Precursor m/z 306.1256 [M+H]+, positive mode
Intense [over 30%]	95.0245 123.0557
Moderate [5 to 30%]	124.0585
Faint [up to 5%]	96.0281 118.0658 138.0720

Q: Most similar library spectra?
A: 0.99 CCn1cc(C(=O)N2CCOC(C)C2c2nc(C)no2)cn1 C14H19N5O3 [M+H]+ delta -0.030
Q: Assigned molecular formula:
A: C15H16FN3O3
Q: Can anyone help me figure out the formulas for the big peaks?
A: 123.0557 C6H7N2O+; 95.0245 C4H3N2O+
Q: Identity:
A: 2-[(1-ethyl-1H-pyrazol-4-yl)formamido]-3-(4-fluorophenyl)propanoic acid
Q: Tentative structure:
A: c1c(C(=O)NC(Cc2ccc(F)cc2)C(=O)O)cnn1CC
Q: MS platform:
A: Bruker timsTOF Pro 2
Q: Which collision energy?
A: 40 eV
Q: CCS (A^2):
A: 166.1
